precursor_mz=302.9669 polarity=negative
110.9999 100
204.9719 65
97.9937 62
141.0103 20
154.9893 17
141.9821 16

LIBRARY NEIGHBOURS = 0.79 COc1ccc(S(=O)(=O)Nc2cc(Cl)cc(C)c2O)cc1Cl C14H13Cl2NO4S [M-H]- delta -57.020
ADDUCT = [M-H]-
NEUTRAL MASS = 303.9743
FORMULA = C10H9ClN2O3S2
RDBE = 7
NAME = 4-chloro-3-methoxy-N-(1,3-thiazol-2-yl)benzenesulfonamide
SMILES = COc1cc(S(=O)(=O)Nc2nccs2)ccc1Cl
INSTRUMENT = Orbitrap ID-X
COLLISION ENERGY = 60% (normalized)
